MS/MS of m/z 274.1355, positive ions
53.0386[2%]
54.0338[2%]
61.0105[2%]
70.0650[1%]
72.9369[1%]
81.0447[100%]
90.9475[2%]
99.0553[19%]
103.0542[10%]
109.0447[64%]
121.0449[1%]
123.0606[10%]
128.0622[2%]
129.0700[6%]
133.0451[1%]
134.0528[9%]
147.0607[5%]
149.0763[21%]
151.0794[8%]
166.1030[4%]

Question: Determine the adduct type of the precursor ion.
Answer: [M+H]+
Question: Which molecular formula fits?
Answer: C15H16FN3O
Question: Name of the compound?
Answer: N-[2-(4-fluorophenyl)-2-methylcyclopropyl]-2-(1H-pyrazol-5-yl)acetamide
Question: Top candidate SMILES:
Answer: CC1(c2ccc(F)cc2)CC1NC(=O)Cc1ccn[nH]1
Question: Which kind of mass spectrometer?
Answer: Orbitrap ID-X
Question: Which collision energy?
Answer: NCE 60%
